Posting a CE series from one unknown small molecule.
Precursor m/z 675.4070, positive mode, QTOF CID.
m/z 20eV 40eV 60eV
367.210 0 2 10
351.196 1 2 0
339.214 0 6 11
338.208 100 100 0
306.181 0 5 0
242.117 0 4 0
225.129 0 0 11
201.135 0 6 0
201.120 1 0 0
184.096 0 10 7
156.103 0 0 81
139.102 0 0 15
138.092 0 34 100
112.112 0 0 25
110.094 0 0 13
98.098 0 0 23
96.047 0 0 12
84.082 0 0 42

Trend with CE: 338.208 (C17H28N3O4+) dominant early, 138.092 (C8H12NO+) dominant late.
adduct	[2M+H]+
fragments	338.208 C17H28N3O4+; 184.096 C9H14NO3+; 156.103 C8H14NO2+; 138.092 C8H12NO+; 112.112 C7H14N+; 98.098 C6H12N+; 84.082 C5H10N+
formula	C17H27N3O4
smiles	COC(=O)C1(C)CN(C(=O)NC2CC(=O)N(C3CC3C)C2)CC1C
